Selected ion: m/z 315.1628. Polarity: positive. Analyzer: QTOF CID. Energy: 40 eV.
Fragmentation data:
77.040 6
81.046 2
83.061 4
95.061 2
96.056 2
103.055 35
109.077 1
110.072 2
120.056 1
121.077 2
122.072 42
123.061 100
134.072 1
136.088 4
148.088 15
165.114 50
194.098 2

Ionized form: [M+H]+. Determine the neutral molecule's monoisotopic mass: 314.1543. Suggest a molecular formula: C17H19FN4O. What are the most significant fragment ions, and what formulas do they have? 123.061 C8H8F+, 83.061 C4H7N2+. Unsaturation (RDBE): 10. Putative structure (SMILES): CC(C(=O)N1CCN(c2cccnn2)CC1)c1ccccc1F.
